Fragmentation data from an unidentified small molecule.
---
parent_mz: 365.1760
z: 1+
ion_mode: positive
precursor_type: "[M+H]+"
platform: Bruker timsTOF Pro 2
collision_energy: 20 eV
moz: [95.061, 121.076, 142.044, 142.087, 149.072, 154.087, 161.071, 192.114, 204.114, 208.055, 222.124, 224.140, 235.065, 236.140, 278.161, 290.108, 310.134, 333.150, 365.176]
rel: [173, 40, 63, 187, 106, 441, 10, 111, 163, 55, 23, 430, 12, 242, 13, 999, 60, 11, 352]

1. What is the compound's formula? C16H24N6O2S
2. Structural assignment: CCc1nsc(NCC2CC(=O)N(CCOC)C2c2cnn(C)c2)n1
